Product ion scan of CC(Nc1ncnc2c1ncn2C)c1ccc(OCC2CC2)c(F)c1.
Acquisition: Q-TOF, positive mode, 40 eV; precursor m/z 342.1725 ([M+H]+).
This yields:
139.0557:100[C8H8FO+] 150.0778:75[C6H8N5+] 272.1261:22 148.0621:14[C6H6N5+] 202.1086:13 91.0544:9[C7H7+] 121.0504:8[C5H5N4+] 109.0451:7[C7H6F+]
